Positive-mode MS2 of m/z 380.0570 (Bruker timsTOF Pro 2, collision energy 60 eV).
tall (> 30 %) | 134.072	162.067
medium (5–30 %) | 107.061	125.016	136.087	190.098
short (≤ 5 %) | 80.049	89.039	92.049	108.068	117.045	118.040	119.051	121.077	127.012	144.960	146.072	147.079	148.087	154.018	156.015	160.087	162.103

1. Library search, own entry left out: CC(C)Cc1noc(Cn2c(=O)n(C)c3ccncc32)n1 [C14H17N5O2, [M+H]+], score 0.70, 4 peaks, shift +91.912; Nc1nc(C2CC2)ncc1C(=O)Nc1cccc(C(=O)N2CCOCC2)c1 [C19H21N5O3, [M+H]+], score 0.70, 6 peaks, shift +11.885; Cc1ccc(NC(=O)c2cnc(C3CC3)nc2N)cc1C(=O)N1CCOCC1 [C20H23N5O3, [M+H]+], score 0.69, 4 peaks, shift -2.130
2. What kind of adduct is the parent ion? [M+H]+
3. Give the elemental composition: C17H15Cl2N3O3
4. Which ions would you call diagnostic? 125.016 = chlorobenzyl
5. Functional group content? amide, lactam, benzene ring, pyridine, aryl chloride
6. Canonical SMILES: Cc1ccnc2c1NC(=O)CN2C(=O)C(C)Oc1cccc(Cl)c1Cl
